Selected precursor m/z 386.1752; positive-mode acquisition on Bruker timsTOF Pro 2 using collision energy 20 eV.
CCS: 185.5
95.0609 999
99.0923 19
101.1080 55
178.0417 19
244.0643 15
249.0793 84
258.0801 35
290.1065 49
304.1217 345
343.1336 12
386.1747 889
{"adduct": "[M+H]+", "neutral_mass": "385.1669", "formula": "C20H24ClN5O", "fragments": "304.1217 C16H19ClN3O+; 290.1065 C15H17ClN3O+; 258.0801 C14H13ClN3+; 249.0793 C13H14ClN2O+; 101.1080 C5H13N2+; 95.0609 C5H7N2+", "groups": "amide, tertiary amine, benzene ring, indole, pyrazole, aryl chloride", "smiles": "Cn1cc(CN2CCCN(C(=O)Cc3c[nH]c4ccc(Cl)cc34)CC2)cn1", "name": "2-(5-chloro-1H-indol-3-yl)-1-{4-[(1-methyl-1H-pyrazol-4-yl)methyl]-1,4-diazepan-1-yl}ethan-1-one"}
